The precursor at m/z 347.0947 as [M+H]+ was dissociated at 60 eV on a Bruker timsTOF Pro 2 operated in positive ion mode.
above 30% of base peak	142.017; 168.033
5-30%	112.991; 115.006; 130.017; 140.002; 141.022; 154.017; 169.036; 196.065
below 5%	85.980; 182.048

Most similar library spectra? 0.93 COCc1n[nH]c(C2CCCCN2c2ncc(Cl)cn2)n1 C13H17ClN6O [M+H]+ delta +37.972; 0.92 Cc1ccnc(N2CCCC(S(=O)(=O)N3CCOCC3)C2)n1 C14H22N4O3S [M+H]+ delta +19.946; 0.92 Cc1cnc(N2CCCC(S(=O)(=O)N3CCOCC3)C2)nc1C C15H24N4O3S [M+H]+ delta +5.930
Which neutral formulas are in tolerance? C18H18O5S (-0.2 ppm), C16H20F2O2S2 (+0.4 ppm), C13H19ClN4O3S (+2.3 ppm); 104 CHNOPSFCl formulas within 10 ppm
Empirical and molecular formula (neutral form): C13H19ClN4O3S
Propose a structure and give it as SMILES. C1CN(S(=O)(=O)C2CCCN(c3ncc(Cl)cn3)C2)CCO1
